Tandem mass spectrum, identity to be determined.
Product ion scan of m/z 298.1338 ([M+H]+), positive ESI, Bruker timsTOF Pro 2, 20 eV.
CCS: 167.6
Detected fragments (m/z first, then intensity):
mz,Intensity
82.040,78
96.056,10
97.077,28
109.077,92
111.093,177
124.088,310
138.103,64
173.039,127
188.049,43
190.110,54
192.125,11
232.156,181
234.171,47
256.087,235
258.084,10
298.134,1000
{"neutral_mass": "297.1259", "precursor_ion": "C12H20N5O2S+", "fragments": "256.087 C9H14N5O2S+; 124.088 C6H10N3+; 111.093 C6H11N2+", "neutral_losses": "C3H6 (propene) to 256.087", "formula": "C12H19N5O2S", "rdbe": "6", "groups": "sulfonamide, pyrazole", "smiles": "c1cc(NS(=O)(=O)c2c(C)nn(C)c2C)nn1C(C)C", "name": "1,3,5-trimethyl-N-[1-(propan-2-yl)-1H-pyrazol-3-yl]-1H-pyrazole-4-sulfonamide"}
